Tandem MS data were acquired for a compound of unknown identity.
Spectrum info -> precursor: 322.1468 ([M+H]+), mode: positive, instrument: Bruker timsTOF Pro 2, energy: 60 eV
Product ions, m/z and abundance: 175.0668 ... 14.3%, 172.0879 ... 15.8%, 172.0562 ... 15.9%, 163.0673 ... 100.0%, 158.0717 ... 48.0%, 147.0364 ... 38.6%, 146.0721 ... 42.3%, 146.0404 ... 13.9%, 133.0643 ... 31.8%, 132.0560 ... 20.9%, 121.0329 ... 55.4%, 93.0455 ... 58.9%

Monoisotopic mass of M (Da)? 321.1390. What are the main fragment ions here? 163.0673 C9H8FN2+, 158.0717 C9H8N3+, 121.0329 C7H4FN+. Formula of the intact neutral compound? C18H16FN5. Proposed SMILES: N#Cc1c(F)cccc1N1CCCC(c2nnc3ccccn23)C1. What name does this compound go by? 2-fluoro-6-(3-{[1,2,4]triazolo[4,3-a]pyridin-3-yl}piperidin-1-yl)benzonitrile.
